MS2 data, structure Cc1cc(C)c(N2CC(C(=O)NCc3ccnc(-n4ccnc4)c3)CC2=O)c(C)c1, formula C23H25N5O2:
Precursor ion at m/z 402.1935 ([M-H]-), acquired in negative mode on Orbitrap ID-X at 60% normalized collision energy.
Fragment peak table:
41.9981|22 CNO- / 67.0296|52 C3H3N2- / 82.0294|11 C4H4NO- / 96.0085|7 C4H2NO2- / 109.0164|8 / 110.0241|10 C5H4NO2- / 134.0969|10 C9H12N- / 144.0561|100 C8H6N3- / 158.0718|33 C9H8N3- / 170.0970|10 C12H12N- /
188.1071|9 C12H14NO- / 199.0616|14 C10H7N4O- / 212.0817|7 C12H10N3O- / 227.0565|15 / 237.0777|11 C13H9N4O- / 255.0886|11 C13H11N4O2-
